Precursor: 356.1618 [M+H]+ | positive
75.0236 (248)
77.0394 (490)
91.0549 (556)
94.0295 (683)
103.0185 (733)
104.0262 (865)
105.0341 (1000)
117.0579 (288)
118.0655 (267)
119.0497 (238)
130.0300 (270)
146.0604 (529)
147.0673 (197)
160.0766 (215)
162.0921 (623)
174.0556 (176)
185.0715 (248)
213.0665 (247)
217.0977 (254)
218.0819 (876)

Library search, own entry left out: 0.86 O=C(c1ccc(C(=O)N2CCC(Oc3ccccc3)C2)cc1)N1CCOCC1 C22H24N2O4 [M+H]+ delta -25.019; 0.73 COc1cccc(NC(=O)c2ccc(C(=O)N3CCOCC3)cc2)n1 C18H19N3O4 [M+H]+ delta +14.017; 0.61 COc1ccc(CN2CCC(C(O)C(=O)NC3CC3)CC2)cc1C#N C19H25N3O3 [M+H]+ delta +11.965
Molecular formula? C19H21N3O4
Annotate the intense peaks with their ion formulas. 218.0819 C12H12NO3+, 105.0341 C7H5O+, 103.0185 C7H3O+
Substructure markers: 105.0341 = benzoyl; 77.0394 = phenyl
Putative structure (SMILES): c1cc(NC(=O)c2ccc(C(=O)N3CCOCC3)cc2)nc(OCC)c1
Instrument: Bruker timsTOF Pro 2
Which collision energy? 60 eV
Collision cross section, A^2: 196.5
